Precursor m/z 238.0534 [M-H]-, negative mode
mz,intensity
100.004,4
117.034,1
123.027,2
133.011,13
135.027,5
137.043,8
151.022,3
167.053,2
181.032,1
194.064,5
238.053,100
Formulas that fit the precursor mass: C12H6FN5 (-0.2 ppm), C6H14ClN5OS (-0.3 ppm), C8H11F2NO5 (+0.6 ppm), C9H15F2NS2 (-3.0 ppm), C11H13NO3S (-3.9 ppm); 6 CHNOPSFCl formulas within 5 ppm. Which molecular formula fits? C11H13NO3S. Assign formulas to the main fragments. 194.064 C10H12NOS-; 137.043 C8H9S-; 135.027 C8H7S-; 133.011 C8H5S-; 100.004 C3H2NO3-. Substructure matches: carboxylic acid; amide; thiophene. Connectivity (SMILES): O=C(O)CNC(=O)c1cc2c(s1)CCCC2. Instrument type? Orbitrap ID-X. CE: NCE 20%.
